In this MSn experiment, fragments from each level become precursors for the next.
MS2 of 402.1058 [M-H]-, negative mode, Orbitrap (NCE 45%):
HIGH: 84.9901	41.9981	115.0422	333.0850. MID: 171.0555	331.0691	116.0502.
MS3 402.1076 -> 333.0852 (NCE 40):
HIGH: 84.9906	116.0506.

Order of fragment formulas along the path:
C20H15F3N3O3- -(C3H3NO)-> C17H12F3N2O2-
Anyone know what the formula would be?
C20H16F3N3O3
Tentative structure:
O=C1NCCN(C(=O)c2ccc3cc[nH]c3c2)C1c1ccc(OC(F)(F)F)cc1
